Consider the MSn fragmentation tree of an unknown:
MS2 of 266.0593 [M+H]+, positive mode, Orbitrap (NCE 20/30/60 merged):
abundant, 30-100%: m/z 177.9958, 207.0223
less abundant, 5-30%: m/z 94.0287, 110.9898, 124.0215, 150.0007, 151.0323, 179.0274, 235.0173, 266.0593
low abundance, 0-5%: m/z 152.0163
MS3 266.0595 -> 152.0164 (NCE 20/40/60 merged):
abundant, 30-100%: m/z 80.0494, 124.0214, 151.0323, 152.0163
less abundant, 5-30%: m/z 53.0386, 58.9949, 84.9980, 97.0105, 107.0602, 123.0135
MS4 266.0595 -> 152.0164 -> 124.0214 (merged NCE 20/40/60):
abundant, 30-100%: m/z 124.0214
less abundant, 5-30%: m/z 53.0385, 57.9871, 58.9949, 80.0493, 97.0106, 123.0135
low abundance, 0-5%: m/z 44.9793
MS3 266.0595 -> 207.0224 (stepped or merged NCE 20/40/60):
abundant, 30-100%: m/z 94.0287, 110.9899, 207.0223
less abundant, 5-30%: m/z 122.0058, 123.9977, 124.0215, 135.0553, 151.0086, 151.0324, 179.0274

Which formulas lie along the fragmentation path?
C11H12N3O3S+ -(C4H6N2O2)-> C7H6NOS+ -(CO)-> C6H6NS+
C11H12N3O3S+ -(C2H5NO)-> C9H7N2O2S+
Assigned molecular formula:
C11H11N3O3S
Which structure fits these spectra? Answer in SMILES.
CNC(=O)CNC(=O)c1cnc(-c2ccco2)s1
